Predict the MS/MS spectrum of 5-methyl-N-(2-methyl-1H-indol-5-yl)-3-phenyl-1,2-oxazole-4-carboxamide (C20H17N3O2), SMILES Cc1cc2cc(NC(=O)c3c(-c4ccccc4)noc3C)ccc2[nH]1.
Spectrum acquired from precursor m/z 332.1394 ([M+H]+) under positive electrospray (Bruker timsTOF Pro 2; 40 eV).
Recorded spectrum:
High (30-100%): m/z 144.045 [C9H6NO+]
Mid (5-30%): m/z 116.050 [C8H6N+], 77.039 [C6H5+]
Low (0-5%): m/z 272.118 [C18H14N3+]
CCS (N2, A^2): 181.6
